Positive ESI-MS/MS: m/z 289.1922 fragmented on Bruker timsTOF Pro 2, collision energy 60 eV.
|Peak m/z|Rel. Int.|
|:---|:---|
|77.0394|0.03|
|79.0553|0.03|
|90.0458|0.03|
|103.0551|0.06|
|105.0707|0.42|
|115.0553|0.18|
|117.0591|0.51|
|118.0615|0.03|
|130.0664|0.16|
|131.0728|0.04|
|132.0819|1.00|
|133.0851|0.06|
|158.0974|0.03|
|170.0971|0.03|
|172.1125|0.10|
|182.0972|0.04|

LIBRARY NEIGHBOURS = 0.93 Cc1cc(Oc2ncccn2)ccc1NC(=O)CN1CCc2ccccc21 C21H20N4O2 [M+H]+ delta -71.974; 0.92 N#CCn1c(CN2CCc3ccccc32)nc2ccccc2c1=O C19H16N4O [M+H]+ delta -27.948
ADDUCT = [M+H]+
FORMULA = C17H24N2O2
SMILES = CCOC1CC(CN2CCc3ccccc3C2C(N)=O)C1
